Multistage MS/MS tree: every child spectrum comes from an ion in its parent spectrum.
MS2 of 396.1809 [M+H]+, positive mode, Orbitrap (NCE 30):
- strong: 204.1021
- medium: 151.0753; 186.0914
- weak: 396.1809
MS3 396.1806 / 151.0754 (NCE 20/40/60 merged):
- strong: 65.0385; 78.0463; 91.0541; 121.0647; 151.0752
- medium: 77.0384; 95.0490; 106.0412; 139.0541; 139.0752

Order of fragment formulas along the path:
C23H26NO5+, minus C14H15NO3 gives C9H11O2+
1. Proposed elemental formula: C23H25NO5
2. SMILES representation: COc1ccc(CCC(=O)N2CCCC3(C2)OC(=O)c2ccccc23)c(OC)c1
